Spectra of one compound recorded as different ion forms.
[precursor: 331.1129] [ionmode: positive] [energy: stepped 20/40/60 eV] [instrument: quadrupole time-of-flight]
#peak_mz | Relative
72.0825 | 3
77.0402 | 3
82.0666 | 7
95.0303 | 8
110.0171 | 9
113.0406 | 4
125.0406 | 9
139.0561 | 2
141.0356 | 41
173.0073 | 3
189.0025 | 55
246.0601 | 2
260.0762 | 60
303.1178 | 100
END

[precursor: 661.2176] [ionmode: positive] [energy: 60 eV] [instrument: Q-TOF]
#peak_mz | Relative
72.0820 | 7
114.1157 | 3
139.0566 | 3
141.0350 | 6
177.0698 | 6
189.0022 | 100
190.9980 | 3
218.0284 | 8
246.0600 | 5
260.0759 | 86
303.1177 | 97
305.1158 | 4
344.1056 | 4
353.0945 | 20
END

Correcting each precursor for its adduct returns 330.1056 from 331.1129 as [M+H]+; 330.1052 from 661.2176 as [2M+H]+.
Formula: C14H19FN2O4S
Fragments: from the [2M+H]+ precursor, 246.0600 C10H13FNO3S+, 218.0284 C8H9FNO3S+, 189.0022 C7H6FO3S+, 72.0820 C4H10N+
Smiles: CCC1C(=O)NCCCN1S(=O)(=O)c1ccc(OC)cc1F
